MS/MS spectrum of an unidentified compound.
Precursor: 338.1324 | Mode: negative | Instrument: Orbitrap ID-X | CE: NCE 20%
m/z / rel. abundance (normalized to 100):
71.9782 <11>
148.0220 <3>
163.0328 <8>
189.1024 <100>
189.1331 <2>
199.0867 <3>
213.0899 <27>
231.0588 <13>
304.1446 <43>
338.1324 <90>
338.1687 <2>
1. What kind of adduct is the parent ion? [M-H]-
2. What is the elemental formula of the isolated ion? C19H20N3OS-
3. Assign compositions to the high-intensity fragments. 231.0588 C12H11N2OS-; 189.1024 C11H13N2O-; 71.9782 CN2S-
4. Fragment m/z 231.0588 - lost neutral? C7H9N
5. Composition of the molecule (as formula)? C19H21N3OS
6. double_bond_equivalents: 11
7. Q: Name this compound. N-benzyl-2-{[2-(4-methylphenyl)cyclopropyl]carbonyl}hydrazinecarbothioamide
8. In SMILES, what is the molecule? Cc1ccc(C2CC2C(=O)NNC(=S)NCc2ccccc2)cc1
